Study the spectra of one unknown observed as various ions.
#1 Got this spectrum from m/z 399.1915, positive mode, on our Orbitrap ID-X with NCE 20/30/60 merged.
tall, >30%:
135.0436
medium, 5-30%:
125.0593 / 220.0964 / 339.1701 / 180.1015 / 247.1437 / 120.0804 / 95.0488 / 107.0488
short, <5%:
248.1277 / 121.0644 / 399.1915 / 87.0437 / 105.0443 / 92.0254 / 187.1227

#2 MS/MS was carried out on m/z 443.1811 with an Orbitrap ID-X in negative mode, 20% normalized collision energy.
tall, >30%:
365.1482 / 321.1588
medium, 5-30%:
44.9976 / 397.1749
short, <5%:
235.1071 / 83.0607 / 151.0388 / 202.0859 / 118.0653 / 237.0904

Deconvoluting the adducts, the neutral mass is 398.1842 from 399.1915 as [M+H]+; 398.1829 from 443.1811 as [M+HCOO]-.
Question: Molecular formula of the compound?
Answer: C22H26N2O5
Question: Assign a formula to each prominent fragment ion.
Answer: from the [M+HCOO]- precursor, 397.1749 C22H25N2O5-, 321.1588 C20H21N2O2-, 235.1071 C12H15N2O3-, 83.0607 C4H7N2-, 44.9976 CHO2-
Question: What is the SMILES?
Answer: COC(=O)C(Cc1ccccc1)NC(=O)CCCNC(=O)c1cccc(OC)c1
